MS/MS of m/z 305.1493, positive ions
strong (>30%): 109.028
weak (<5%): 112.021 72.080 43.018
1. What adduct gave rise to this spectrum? [M+H]+
2. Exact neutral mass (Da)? 304.1423
3. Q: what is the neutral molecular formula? C16H20N2O4
4. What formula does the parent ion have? C16H21N2O4+
5. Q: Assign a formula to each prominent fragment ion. 109.028 C6H5O2+
6. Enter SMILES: Cc1occc1C(=O)NCCCCNC(=O)c1ccoc1C
7. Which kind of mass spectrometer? Orbitrap ID-X
8. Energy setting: NCE 60%
